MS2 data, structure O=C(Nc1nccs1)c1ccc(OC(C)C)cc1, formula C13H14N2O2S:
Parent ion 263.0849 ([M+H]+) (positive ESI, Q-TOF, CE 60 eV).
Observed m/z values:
65.039	38	C5H5+
93.034	100	C6H5O+
121.029	75	C7H5O2+
